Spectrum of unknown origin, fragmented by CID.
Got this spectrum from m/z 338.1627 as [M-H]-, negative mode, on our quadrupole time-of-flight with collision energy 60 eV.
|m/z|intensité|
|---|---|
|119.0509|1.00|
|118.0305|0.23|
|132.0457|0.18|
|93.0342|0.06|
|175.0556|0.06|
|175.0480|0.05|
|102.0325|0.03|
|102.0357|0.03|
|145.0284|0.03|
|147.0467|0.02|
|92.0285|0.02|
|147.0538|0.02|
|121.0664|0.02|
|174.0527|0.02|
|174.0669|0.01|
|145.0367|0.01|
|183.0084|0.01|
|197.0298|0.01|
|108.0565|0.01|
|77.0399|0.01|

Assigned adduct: [M-H]-. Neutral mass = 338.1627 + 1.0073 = 339.1700 Da.
Exam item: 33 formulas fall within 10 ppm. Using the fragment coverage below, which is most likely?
C18H21N5O2 +1.3 ppm, 99%
C15H22FN5O3 -2.0 ppm, 95%
C17H25NO6 +5.3 ppm, 95%
Taking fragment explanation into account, C18H21N5O2 ranks highest (+1.3 ppm; RDBE 11).
Peak-by-peak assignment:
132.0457 C8H6NO-, loss of C10H14N4O
118.0305 C7H4NO-, loss of C11H16N4O
93.0342 C6H5O-, loss of C12H15N5O
Cleaved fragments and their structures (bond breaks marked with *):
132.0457 *Cc1noc2ccccc12
118.0305 *c1noc2ccccc12
Identity: 2-(1,2-benzoxazol-3-yl)-N-[3-(propan-2-yl)-5H,6H,7H,8H-[1,2,4]triazolo[4,3-a]pyridin-6-yl]acetamide, C18H21N5O2, structure CC(C)c1nnc2n1CC(NC(=O)Cc1noc3ccccc13)CC2.
